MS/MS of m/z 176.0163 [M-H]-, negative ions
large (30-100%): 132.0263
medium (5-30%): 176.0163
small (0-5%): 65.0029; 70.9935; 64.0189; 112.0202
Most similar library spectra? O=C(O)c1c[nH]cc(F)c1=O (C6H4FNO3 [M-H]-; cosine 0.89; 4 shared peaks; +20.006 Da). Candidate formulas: C6H5F2NO3 (-1.0 ppm). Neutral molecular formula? C6H5F2NO3. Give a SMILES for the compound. Cc1noc(C(F)F)c1C(=O)O. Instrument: Orbitrap ID-X. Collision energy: NCE 15.
